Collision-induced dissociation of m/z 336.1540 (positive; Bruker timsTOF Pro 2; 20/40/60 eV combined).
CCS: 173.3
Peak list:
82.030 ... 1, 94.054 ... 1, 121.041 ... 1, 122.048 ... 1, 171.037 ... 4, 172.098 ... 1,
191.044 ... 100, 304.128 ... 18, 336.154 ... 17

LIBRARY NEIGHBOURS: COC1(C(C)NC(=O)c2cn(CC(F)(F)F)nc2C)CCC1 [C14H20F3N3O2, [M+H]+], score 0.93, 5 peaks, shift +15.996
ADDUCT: [M+H]+
CANDIDATE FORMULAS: C15H24F2NO3P (+1.6 ppm), C14H20F3N3O3 (+3.1 ppm), C15H27FNO2PS (-5.0 ppm), C12H20ClF2N7 (+9.1 ppm); 45 CHNOPSFCl formulas within 10 ppm
FORMULA: C14H20F3N3O3
FRAGMENTS: 304.128 C13H17F3N3O2+, 191.044 C7H6F3N2O+
SMILES: COCC1CC(OC)CN1C(=O)c1cn(CC(F)(F)F)nc1C
NAME: 4-[(2S,4S)-4-methoxy-2-(methoxymethyl)pyrrolidine-1-carbonyl]-3-methyl-1-(2,2,2-trifluoroethyl)-1H-pyrazole
